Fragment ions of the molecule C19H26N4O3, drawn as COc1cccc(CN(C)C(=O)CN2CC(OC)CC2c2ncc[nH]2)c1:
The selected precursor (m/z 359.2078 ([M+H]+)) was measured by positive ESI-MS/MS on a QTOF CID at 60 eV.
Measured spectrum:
77.039 88 C6H5+
80.049 50 C5H6N+
84.044 23 C4H6NO+
91.054 332 C7H7+
95.060 22 C5H7N2+
106.042 40 C5H4N3+
112.076 24 C6H10NO+
119.061 35 C7H7N2+
121.065 999 C8H9O+
Collision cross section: 187.1
